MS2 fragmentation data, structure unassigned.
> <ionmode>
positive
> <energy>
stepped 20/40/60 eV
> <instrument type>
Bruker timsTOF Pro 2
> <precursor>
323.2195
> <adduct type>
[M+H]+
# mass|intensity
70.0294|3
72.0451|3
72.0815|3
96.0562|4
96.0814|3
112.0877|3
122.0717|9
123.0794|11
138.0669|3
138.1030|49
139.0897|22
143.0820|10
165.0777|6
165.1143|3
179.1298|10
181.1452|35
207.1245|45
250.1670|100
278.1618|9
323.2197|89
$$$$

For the [M+H]+ case the neutral comes to 323.2195 - 1.0073 = 322.2122 Da.
10 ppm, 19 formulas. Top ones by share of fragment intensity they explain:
C15H26N6O2 +1.6 ppm, 93%
C15H34N2OS2 +3.0 ppm, 58%
C13H25F3N6 +9.1 ppm, 89%
Second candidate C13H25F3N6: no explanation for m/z 143.0820. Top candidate C15H26N6O2: C6H11N2O2+.
Most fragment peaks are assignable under C15H26N6O2, so it is kept (+1.6 ppm, RDBE 6).
What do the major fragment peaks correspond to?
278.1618 C13H20N5O2+, loss of dimethylamine or ethylamine (C2H7N)
250.1670 C12H20N5O+, loss of C3H7NO
207.1245 C10H15N4O+, loss of C5H12N2O
181.1452 C9H17N4+, loss of C6H10N2O2
179.1298 C9H15N4+, loss of C6H12N2O2
143.0820 C6H11N2O2+, loss of C9H16N4
138.1030 C7H12N3+, loss of C8H15N3O2
Substructures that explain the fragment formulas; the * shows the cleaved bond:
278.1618 *C(=O)C(C)NC(=O)N1CCn2c(C(C)C)nnc2C1C
250.1670 *C(C)NC(=O)N1CCn2c(C(C)C)nnc2C1C
207.1245 *C(=O)N1CCn2c(C(C)C)nnc2C1C
181.1452 *N1CCn2c(C(C)C)nnc2C1C
Best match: CC(NC(=O)N1CCn2c(C(C)C)nnc2C1C)C(=O)N(C)C [C15H26N6O2]
